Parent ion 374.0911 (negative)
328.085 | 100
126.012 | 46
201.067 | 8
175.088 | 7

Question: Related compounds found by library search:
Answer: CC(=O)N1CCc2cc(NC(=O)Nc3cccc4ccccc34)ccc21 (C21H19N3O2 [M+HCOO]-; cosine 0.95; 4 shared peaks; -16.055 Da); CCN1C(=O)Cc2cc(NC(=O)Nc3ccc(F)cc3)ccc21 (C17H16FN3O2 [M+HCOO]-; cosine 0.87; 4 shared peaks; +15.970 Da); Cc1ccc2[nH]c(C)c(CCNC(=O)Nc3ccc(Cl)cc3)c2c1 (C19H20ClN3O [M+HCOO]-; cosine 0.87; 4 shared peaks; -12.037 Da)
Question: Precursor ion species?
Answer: [M+HCOO]-
Question: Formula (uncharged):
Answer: C17H16ClN3O2
Question: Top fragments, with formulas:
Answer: 328.085 C17H15ClN3O2-, 201.067 C11H9N2O2-, 175.088 C10H11N2O-, 126.012 C6H5ClN-
Question: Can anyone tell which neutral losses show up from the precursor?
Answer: CH2O2 (formic acid from the adduct) to 328.085
Question: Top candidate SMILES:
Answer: O=C(Nc1ccc(Cl)cc1)Nc1ccc(N2CCCC2=O)cc1
Question: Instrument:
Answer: Orbitrap ID-X
Question: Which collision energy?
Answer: 15% (normalized)
